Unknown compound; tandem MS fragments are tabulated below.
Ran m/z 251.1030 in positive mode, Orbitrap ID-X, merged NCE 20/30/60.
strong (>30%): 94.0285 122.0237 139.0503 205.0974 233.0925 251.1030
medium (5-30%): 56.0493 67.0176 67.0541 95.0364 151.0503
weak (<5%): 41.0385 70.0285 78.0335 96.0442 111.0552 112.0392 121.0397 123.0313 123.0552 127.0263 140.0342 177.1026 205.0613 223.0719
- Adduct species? [M+H]+
- Identify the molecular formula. C12H14N2O4
- Annotation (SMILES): O=C(NCC1(C(=O)O)CCC1)c1cc[nH]c(=O)c1
- What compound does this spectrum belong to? 1-{[(2-oxo-1,2-dihydropyridin-4-yl)formamido]methyl}cyclobutane-1-carboxylic acid
